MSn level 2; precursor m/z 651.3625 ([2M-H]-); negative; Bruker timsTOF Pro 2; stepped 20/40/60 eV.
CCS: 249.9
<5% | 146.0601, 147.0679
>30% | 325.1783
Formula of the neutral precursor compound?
C17H22N6O
Which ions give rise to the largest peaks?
325.1783 C17H21N6O-, 146.0601 C9H8NO-
What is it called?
3-cyclopropyl-5-({[(2S,3R)-2-(1-ethyl-1H-pyrazol-4-yl)oxolan-3-yl]methyl}amino)-1H-pyrazole-4-carbonitrile
Report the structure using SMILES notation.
CCn1cc(C2OCCC2CNc2[nH]nc(C3CC3)c2C#N)cn1
